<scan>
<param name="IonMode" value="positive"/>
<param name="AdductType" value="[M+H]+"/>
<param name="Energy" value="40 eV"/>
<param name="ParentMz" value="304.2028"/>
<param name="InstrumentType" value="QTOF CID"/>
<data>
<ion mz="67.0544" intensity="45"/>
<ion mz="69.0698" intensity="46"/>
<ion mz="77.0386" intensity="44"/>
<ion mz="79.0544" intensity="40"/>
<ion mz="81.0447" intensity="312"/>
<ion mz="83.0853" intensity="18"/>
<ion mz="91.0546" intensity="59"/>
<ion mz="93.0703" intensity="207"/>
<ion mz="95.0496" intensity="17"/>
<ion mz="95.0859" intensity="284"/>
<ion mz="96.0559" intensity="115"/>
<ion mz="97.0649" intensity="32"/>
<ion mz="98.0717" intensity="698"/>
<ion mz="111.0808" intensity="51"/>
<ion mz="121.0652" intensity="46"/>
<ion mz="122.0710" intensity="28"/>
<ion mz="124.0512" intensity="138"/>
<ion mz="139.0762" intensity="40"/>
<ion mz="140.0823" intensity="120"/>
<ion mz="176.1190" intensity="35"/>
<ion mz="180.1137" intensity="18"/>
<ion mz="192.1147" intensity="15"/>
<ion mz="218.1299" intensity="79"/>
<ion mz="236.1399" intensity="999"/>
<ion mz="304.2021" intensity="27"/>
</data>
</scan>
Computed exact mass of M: 303.1947. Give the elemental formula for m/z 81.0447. C4H5N2+. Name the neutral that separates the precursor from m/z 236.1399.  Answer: C5H8. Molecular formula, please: C17H25N3O2. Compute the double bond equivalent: 7. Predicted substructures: amide, pyrazole. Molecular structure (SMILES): Cc1c(NC(=O)CC2CC3CCC2O3)cnn1C1CCCC1.
